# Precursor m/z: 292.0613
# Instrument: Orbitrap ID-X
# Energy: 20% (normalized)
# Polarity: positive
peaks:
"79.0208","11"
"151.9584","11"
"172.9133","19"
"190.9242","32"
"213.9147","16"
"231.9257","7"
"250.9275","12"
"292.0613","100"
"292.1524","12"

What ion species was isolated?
[M+Na]+
Monoisotopic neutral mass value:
269.0722
What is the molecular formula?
C12H15NO4S
Top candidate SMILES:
O=C(O)C1CCCCN1S(=O)(=O)c1ccccc1
